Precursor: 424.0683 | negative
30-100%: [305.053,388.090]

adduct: [M+Cl]-
formula: C19H14F3N3O3
fragments: 388.090 C19H13F3N3O3-
neutral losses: ClH (hydrogen chloride) to 388.090
smiles: Cc1cc(C(=O)Nc2cccc(C(=O)Nc3cccc(C(F)(F)F)c3)c2)on1
instrument: Orbitrap ID-X
collision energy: NCE 20
